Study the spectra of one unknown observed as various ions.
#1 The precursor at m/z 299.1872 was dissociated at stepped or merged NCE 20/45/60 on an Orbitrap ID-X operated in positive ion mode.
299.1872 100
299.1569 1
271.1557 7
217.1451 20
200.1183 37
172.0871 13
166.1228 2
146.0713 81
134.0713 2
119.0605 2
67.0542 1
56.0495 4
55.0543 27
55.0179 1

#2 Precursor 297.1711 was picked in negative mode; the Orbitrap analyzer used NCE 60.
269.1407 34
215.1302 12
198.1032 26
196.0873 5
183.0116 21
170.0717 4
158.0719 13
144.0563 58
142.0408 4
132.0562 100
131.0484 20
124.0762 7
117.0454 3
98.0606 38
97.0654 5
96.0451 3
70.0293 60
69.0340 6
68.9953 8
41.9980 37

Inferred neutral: 298.1799 from 299.1872 as [M+H]+; 298.1784 from 297.1711 as [M-H]-
Question: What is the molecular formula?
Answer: C17H22N4O
Question: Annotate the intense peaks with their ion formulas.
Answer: from the [M+H]+ precursor, 217.1451 C12H17N4+, 200.1183 C12H14N3+, 172.0871 C10H10N3+, 146.0713 C8H8N3+, 55.0543 C4H7+
Question: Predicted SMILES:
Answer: O=C(NC1CCN(c2nc3ccccc3[nH]2)CC1)C1CCC1
